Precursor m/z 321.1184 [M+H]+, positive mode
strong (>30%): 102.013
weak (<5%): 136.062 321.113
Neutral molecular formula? C15H17FN4OS. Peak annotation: 102.013 C2H4N3S+. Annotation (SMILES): O=C(NCC1(c2ccc(F)cc2)CCCC1)Nc1nncs1. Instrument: Bruker timsTOF Pro 2. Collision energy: stepped 20/40/60 eV. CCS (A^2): 246.7.
